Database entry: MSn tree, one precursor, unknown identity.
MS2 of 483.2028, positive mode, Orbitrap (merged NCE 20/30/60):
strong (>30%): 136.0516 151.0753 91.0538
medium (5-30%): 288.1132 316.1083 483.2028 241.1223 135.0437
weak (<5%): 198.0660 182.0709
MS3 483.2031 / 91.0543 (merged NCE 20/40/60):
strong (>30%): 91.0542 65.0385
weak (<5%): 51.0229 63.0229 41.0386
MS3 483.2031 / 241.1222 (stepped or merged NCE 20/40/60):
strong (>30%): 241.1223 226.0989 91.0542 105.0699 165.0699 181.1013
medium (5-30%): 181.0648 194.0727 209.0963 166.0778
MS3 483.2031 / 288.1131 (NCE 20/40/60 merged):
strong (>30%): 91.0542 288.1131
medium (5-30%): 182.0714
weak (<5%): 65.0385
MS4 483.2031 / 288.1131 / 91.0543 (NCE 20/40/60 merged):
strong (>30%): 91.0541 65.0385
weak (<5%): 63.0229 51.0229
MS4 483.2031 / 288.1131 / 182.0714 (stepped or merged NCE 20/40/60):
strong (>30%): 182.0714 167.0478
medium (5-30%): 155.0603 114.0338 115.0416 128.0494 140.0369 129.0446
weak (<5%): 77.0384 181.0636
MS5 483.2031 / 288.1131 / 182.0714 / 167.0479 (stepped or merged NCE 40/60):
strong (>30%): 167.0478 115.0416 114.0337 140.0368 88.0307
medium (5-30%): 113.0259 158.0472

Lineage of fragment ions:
C28H27N4O4+, minus C21H20N4O4 gives C7H7+
C28H27N4O4+, minus C10H13NO3 gives C18H14N3O+, minus C11H7N3O gives C7H7+
C28H27N4O4+, minus C10H13NO3 gives C18H14N3O+, minus C7H6O gives C11H8N3+, minus CH3 gives C10H5N3+
ADDUCT: [M+H]+
FORMULA: C28H26N4O4
SMILES: c1(CNC(=O)Cn2c3ccccc3c3ncn(Cc4ccccc4)c(=O)c32)cccc(OC)c1OC
